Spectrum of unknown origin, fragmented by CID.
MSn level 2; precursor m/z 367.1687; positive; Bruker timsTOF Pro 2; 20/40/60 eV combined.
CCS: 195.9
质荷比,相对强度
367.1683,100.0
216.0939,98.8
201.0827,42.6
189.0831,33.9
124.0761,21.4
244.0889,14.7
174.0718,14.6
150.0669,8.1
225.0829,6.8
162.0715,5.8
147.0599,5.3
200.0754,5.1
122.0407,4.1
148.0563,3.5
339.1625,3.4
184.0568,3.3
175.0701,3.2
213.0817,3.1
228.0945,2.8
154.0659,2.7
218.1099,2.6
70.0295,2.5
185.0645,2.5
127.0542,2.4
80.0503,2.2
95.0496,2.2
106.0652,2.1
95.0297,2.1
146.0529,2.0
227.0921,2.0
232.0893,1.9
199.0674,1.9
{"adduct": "[M+H]+", "neutral_mass": "366.1604", "precursor_ion": "C19H20FN6O+", "fragments": "216.0939 C12H11FN3+, 201.0827 C12H10FN2+, 189.0831 C11H10FN2+", "formula": "C19H19FN6O", "rdbe": "13", "groups": "amide; benzene ring; imidazole; aryl fluoride", "smiles": "O=C(c1cn(C2CCC2)nn1)N1CCc2c(ncn2-c2ccc(F)cc2)C1"}
